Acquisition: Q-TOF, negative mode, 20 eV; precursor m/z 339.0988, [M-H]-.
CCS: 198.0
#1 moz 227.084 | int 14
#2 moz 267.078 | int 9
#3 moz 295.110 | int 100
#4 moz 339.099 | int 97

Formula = C18H16N2O5
Fragments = 295.110 C17H15N2O3-; 267.078 C15H11N2O3-; 227.084 C13H11N2O2-
Neutral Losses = CO2 (carbon dioxide) to 295.110
Smiles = O=C(O)C1CC1C(=O)Nc1cccc(-c2ccc3c(c2)OCCO3)n1
